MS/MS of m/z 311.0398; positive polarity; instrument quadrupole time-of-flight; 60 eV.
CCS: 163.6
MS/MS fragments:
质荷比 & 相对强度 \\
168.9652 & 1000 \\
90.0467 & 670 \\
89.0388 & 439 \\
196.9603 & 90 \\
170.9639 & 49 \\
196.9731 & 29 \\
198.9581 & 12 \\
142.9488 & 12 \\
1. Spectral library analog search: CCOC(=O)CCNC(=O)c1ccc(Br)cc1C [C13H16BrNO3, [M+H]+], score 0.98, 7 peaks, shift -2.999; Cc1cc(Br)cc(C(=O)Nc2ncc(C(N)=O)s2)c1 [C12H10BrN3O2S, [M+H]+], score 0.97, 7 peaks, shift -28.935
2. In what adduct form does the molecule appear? [M+H]+
3. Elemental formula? C13H15BrN2O2
4. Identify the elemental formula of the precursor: C13H16BrN2O2+
5. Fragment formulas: 196.9603 C8H6BrO+; 168.9652 C7H6Br+; 90.0467 C7H6+; 89.0388 C7H5+
6. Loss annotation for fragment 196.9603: C5H10N2O
7. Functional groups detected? amide; benzene ring; pyrrolidine; aryl bromide
8. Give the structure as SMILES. Cc1cc(Br)cc(C(=O)N2CCC(C(N)=O)C2)c1
